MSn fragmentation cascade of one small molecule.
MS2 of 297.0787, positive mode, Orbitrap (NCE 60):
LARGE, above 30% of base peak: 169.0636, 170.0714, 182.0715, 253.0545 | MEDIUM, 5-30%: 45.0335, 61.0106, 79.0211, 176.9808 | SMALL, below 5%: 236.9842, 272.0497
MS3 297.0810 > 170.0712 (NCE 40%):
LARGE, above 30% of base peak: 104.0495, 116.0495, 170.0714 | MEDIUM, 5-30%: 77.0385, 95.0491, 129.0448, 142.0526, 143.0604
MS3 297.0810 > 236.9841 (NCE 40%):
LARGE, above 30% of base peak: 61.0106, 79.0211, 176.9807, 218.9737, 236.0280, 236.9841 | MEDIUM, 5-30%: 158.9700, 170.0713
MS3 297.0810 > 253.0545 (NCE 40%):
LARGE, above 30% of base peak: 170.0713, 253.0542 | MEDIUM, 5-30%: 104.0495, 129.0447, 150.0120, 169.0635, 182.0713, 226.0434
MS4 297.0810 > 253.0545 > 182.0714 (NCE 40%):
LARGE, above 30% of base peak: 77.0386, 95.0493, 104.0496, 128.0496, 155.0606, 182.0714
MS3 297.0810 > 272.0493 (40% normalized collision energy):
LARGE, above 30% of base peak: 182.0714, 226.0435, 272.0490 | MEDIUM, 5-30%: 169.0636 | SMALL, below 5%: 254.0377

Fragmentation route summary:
C17H14ClN2O+ -(C4H12)-> C13H2ClN2O+
C17H14ClN2O+ -(C2H4O)-> C15H10ClN2+
Q: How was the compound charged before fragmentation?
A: [M+H-2H2O]+
Q: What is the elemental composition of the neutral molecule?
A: C17H17ClN2O3
Q: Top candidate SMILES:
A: Cc1ccc(Cl)cc1NC(=O)c1ccnc(OC2CCOC2)c1
Q: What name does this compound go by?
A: N-(5-chloro-2-methylphenyl)-2-(oxolan-3-yloxy)pyridine-4-carboxamide
